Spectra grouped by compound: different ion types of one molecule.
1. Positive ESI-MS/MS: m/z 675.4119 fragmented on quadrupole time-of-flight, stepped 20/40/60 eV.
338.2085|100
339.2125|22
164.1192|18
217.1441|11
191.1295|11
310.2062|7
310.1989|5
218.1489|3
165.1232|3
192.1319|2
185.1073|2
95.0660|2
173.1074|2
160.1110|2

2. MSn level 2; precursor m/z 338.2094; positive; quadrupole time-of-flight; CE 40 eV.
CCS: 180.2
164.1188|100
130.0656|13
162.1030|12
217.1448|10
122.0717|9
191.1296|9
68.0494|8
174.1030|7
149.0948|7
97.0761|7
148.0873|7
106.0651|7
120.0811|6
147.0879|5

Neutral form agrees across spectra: 337.2023 from 675.4119 as [2M+H]+; 337.2021 from 338.2094 as [M+H]+.
{"formula": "C18H23N7", "fragments": "from the [2M+H]+ precursor, 338.2085 C18H24N7+, 217.1441 C12H17N4+, 191.1295 C10H15N4+, 164.1192 C9H14N3+", "smiles": "CC(C)c1nc2n(n1)CC(NCc1cn(-c3ccccc3)nn1)CC2"}
